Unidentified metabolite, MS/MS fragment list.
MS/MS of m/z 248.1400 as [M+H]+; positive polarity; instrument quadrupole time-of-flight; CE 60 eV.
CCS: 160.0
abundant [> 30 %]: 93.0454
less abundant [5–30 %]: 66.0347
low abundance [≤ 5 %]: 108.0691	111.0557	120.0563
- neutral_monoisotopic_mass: 247.1321
- Which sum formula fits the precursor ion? C13H18N3O2+
- What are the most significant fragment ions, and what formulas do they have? 120.0563 C6H6N3+, 93.0454 C5H5N2+, 66.0347 C4H4N+
- Which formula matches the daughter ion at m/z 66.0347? C4H4N+
- The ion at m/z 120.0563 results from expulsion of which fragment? C7H12O2
- what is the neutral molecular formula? C13H17N3O2
- Rings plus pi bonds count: 7
- Which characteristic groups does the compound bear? amide; pyridine; morpholine
- Propose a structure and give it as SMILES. Nc1ccnc(C(=O)N2CCOC3CCCC32)c1
